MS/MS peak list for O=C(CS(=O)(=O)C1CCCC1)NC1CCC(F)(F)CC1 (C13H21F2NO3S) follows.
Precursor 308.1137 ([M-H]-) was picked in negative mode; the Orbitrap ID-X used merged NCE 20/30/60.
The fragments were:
Tall [above 30% of base peak] | 63.9620 [O2S-]; 78.9854 [CH3O2S-]; 147.0480 [C6H11O2S-]; 308.1137 [C13H20F2NO3S-]
Short [below 5%] | 58.0293 [C2H4NO-]; 176.0887 [C8H12F2NO-]; 240.0506
